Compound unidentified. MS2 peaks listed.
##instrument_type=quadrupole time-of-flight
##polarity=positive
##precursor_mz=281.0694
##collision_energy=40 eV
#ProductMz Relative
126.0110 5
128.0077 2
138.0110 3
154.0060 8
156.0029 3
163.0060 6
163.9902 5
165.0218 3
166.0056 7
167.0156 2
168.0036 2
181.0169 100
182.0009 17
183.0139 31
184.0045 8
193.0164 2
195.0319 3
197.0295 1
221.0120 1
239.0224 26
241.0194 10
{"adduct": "[M+H]+", "formula": "C13H13ClN2O3", "smiles": "CC(C)OC(=O)Cn1cnc2ccc(Cl)cc2c1=O", "name": "propan-2-yl 2-(6-chloro-4-oxo-3,4-dihydroquinazolin-3-yl)acetate"}
